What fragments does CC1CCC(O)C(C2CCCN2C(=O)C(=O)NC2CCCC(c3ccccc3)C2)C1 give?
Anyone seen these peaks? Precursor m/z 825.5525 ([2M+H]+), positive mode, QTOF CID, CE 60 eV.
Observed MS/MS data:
{"mzs": [91.0547,149.1316,159.1196,166.1584,413.2794], "intensities": [26,56,100,47,39]}
CCS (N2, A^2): 270.8
